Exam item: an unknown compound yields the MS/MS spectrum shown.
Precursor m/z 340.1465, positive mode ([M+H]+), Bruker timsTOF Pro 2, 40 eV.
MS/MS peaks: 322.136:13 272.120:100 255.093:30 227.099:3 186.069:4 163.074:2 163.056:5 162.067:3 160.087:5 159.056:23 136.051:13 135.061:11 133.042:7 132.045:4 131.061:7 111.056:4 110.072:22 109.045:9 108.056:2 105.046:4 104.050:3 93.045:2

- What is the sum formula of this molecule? C19H18FN3O2
- Output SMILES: O=C(Nc1ccc(NC(=O)C2CC2c2cccc(F)c2)cn1)C1CC1
